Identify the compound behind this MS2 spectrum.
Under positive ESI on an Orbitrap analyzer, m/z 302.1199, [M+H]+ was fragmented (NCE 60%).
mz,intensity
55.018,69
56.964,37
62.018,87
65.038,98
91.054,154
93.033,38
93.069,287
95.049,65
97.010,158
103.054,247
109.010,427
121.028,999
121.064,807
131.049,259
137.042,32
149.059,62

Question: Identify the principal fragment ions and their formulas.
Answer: 121.064 C8H9O+; 121.028 C7H5O2+; 109.010 C6H5S+
Question: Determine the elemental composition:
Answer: C17H19NO2S
Question: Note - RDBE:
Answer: 9
Question: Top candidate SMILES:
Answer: CCOc1ccccc1C(=O)NCC1(c2cccs2)CC1
